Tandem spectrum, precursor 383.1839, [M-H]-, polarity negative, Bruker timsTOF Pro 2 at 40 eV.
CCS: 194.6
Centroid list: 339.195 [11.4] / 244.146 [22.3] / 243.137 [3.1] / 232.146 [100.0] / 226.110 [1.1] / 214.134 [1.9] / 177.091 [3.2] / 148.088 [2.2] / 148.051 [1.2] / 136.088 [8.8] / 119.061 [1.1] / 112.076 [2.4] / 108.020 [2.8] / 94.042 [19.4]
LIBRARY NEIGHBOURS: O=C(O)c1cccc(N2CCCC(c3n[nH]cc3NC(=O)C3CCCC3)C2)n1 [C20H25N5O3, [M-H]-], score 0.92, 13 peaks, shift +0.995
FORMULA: C19H24N6O3
FRAGMENTS: 244.146 C14H18N3O-; 232.146 C13H18N3O-; 94.042 C4H4N3-
SMILES: O=C(O)c1cnc(N2CCCC(c3n[nH]cc3NC(=O)C3CCCC3)C2)cn1
